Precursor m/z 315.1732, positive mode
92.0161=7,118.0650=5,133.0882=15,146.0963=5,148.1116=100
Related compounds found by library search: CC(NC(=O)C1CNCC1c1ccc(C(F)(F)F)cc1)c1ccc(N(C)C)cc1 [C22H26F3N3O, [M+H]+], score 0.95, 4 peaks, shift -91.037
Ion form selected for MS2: [M+H]+
Give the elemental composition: C15H26N2O3S
Write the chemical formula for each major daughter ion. 148.1116 C10H14N+; 133.0882 C9H11N+; 92.0161 C2H6NOS+
What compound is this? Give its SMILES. CC(NCCC(C)(C)O)c1ccc(S(=O)(=O)N(C)C)cc1
Which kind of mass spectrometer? Orbitrap ID-X
Which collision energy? NCE 60
